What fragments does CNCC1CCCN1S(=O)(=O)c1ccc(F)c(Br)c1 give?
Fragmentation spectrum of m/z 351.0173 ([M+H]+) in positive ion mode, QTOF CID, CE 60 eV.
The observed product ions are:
84.0810 = 3% "C5H10N+"
93.0134 = 3% "C6H2F+"
94.0219 = 28% "C6H3F+"
96.0805 = 4% "C6H10N+"
172.9403 = 100% "C6H3BrF+"
200.9464 = 26%
236.9015 = 3% "C6H3BrFO2S+"
CCS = 170.2
